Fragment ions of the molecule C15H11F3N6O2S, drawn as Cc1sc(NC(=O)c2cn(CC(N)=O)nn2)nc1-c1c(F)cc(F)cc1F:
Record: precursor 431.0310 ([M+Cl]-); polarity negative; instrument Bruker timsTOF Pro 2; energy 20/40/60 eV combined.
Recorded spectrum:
+++ >30%:
123.0200 [C5H3N2O2-],243.0237,395.0546 [C15H10F3N6O2S-]
++ 5-30%:
219.0042,222.0067,267.0203,296.0482,304.0341,367.0617 [C14H10F3N6OS-]
+ <5%:
223.0152,367.0467
